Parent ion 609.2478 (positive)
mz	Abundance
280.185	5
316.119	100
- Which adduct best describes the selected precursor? [2M+Na]+
- Which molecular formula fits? C12H23NO5S
- MS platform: Bruker timsTOF Pro 2
- Energy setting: 20 eV
- Collision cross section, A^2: 234.2
